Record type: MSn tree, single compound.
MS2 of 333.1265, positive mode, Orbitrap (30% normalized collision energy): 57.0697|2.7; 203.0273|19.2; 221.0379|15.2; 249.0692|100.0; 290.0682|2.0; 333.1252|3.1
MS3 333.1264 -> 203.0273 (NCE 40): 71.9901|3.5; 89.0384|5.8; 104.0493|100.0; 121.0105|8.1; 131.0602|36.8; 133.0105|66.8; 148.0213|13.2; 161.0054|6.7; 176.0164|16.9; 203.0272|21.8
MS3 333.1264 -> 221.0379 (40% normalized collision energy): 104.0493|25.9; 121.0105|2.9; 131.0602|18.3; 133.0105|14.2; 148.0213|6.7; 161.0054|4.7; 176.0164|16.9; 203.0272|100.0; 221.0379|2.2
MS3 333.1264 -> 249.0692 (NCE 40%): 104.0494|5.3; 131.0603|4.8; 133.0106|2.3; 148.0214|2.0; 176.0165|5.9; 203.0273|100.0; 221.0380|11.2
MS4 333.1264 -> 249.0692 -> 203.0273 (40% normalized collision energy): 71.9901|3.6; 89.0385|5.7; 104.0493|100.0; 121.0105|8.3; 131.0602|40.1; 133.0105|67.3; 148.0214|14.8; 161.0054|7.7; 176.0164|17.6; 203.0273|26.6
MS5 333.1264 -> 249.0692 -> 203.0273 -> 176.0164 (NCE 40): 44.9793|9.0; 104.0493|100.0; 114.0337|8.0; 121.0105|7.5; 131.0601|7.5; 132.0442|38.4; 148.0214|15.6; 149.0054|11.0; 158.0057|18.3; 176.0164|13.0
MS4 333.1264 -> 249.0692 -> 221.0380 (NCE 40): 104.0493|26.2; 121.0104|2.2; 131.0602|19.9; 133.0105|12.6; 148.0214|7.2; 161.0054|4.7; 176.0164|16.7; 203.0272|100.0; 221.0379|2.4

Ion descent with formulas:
C17H21N2O3S+ -(C7H14O2)-> C10H7N2OS+
C17H21N2O3S+ -(C7H12O)-> C10H9N2O2S+
C17H21N2O3S+ -(C5H8O)-> C12H13N2O2S+ -(C2H6O)-> C10H7N2OS+ -(CHN)-> C9H6NOS+
C17H21N2O3S+ -(C5H8O)-> C12H13N2O2S+ -(C2H4)-> C10H9N2O2S+
Adduct	[M+H]+
Formula	C17H20N2O3S
Smiles	CCCCC(=O)Nc1nc(-c2ccccc2)c(C(=O)OCC)s1
